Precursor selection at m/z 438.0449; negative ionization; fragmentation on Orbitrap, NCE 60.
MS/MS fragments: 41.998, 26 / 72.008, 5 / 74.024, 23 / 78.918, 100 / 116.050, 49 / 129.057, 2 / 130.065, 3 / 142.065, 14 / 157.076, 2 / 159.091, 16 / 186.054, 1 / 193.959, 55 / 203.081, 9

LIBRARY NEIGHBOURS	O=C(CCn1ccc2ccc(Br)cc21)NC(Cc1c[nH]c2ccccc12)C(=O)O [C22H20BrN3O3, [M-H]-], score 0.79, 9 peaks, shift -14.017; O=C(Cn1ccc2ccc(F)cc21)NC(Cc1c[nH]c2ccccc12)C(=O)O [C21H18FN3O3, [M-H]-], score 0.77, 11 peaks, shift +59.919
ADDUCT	[M-H]-
NEUTRAL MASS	439.0532
FORMULA	C21H18BrN3O3
CLASS	Carboxylic acids and derivatives
GROUPS	carboxylic acid; amide; benzene ring; indole; aryl bromide
SMILES	O=C(Cn1ccc2c(Br)cccc21)NC(Cc1c[nH]c2ccccc12)C(=O)O
